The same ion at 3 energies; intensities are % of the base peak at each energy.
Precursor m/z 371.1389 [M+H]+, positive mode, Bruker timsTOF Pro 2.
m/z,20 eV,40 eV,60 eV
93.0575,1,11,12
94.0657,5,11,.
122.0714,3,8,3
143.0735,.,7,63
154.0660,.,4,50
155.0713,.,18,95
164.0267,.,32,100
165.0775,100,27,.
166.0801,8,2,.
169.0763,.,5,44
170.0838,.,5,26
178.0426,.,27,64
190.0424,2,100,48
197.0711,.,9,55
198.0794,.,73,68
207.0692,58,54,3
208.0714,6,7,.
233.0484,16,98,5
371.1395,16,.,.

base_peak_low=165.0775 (C7H9N4O+); base_peak_high=164.0267 (C9H7ClN+)
Question: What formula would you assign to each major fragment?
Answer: 233.0484 C12H10ClN2O+; 207.0692 C11H12ClN2+; 197.0711 C12H9N2O+; 190.0424 C11H9ClN+; 178.0426 C10H9ClN+; 170.0838 C11H10N2+; 169.0763 C11H9N2+; 165.0775 C7H9N4O+
Question: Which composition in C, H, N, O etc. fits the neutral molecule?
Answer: C18H19ClN6O
Question: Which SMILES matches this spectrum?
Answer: C=CCn1cc(CNC(=O)N2CCn3c(cc4c(Cl)cccc43)C2)nn1
